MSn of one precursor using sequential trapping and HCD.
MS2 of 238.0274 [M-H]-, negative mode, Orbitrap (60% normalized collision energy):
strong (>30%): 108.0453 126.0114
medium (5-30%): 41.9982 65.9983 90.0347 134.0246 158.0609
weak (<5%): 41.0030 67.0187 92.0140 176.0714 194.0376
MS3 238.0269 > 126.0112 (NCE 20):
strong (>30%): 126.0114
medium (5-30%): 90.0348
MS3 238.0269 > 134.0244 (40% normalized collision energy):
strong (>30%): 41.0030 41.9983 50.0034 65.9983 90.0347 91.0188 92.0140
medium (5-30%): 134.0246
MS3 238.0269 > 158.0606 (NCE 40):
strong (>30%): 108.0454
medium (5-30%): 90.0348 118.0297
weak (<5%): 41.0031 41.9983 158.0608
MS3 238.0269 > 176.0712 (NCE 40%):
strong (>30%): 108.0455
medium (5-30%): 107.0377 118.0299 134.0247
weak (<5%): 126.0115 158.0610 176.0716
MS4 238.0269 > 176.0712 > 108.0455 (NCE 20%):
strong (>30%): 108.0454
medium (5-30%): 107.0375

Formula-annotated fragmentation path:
C11H9ClNO3- -(C5H4O3)-> C6H5ClN-
C11H9ClNO3- -(C4H5ClO)-> C7H4NO2-
C11H9ClNO3- -(CHClO2)-> C10H8NO-
Q: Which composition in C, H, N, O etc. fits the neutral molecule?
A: C11H10ClNO3
Q: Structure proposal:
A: O=C(O)c1ccc(NC(=O)C2CC2)cc1Cl
